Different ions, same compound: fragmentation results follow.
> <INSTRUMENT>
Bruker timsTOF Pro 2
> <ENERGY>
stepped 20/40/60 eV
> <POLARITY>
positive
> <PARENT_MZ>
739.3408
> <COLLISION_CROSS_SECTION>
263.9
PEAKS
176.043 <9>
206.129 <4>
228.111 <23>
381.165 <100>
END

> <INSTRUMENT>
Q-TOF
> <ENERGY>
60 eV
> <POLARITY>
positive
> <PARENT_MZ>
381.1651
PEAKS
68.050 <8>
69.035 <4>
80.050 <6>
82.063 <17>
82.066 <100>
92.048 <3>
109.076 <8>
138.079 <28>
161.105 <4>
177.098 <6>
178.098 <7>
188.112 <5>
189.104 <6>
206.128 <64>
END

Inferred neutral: 358.1758 from 739.3408 as [2M+Na]+; 358.1759 from 381.1651 as [M+Na]+
What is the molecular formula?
C17H22N6O3
Which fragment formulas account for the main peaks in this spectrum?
from the [2M+Na]+ precursor, 381.165 C17H22N6NaO3+, 228.111 C11H15N3NaO+, 206.129 C11H16N3O+, 176.043 C6H7N3NaO2+
Structure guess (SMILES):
CCc1cc(O)nc(CN2CCCC2c2nc(C(=O)NC3CC3)no2)n1
